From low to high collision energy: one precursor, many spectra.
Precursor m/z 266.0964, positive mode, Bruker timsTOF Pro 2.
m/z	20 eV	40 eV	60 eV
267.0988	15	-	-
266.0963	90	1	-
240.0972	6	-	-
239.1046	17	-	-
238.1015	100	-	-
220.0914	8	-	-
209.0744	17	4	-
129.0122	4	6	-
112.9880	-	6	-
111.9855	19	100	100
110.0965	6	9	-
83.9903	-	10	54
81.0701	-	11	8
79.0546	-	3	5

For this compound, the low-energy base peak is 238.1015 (C11H16N3OS+) and the high-energy base peak is 111.9855 (C4H2NOS+).
What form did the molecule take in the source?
[M+H]+
Neutral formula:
C12H15N3O2S
Canonical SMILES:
c1(C(=O)N2CC(=O)NC3CCCCC32)cscn1
